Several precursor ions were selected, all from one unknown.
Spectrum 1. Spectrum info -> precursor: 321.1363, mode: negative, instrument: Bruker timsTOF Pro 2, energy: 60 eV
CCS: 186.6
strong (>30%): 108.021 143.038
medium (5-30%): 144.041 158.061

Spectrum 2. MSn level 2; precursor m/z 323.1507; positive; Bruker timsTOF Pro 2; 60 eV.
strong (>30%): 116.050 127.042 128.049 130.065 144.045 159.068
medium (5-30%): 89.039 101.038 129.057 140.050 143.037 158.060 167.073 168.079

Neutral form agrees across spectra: 322.1436 from 321.1363 as [M-H]-, 322.1434 from 323.1507 as [M+H]+.
Q: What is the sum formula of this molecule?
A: C18H18N4O2
Q: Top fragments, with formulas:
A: from the [M-H]- precursor, 158.061 C10H8NO-; 108.021 C4H2N3O-
Q: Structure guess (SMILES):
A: COc1cc(C(=O)Nc2cnn(CC3CC3)c2)c2ccccc2n1
Q: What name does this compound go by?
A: N-[1-(cyclopropylmethyl)-1H-pyrazol-4-yl]-2-methoxyquinoline-4-carboxamide
